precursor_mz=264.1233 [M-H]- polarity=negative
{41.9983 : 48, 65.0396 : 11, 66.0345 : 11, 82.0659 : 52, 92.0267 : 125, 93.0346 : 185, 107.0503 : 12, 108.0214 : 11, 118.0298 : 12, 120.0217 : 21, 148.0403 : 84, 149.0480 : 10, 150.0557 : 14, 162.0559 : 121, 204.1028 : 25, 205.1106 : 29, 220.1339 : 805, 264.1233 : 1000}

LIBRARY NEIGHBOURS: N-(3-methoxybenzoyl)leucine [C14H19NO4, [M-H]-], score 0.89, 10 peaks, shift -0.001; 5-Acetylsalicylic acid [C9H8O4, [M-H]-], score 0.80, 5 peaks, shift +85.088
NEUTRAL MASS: 265.1314
FORMULA: C14H19NO4
GROUPS: carboxylic acid, amide, methoxy, benzene ring
SMILES: COc1ccc(C(=O)NC(CC(C)C)C(=O)O)cc1
NAME: (2R)-2-[(4-methoxyphenyl)formamido]-4-methylpentanoic acid
INSTRUMENT: Orbitrap ID-X, MSn scans merged into one pseudo-MS2
COLLISION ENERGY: NCE 20/30/40/60 merged
